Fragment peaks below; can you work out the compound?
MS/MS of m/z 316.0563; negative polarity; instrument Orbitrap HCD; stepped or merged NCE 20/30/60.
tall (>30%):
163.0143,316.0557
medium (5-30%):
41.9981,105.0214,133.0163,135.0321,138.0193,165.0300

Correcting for [M-H]-, the parent compound comes out at 316.0563 + 1.0073 = 317.0636 Da.
31 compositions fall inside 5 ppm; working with C14H11N3O6 (-3.8 ppm; RDBE 11).
Interpretation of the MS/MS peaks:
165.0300 C7H5N2O3-, loss of C7H5NO3
163.0143 C7H3N2O3-, loss of C7H7NO3
138.0193 C6H4NO3-, loss of C8H6N2O3
135.0321 C7H5NO2-, loss of C7H5N2O4
133.0163 C7H3NO2-, loss of C7H7N2O4
105.0214 C6H3NO-, loss of C8H7N2O5
41.9981 CNO-, loss of C13H10N2O5; cyanate
Putative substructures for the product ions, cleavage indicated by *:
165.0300 *N=Cc1ccc(O)c([N+](=O)[O-])c1
163.0143 *N=Cc1ccc(O)c([N+](=O)[O-])c1
138.0193 *c1ccc(O)c([N+](=O)[O-])c1
It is Neuraminidase-IN-1, C14H11N3O6; SMILES string O=C(NN=Cc1ccc(O)c([N+](=O)[O-])c1)c1cc(O)cc(O)c1.
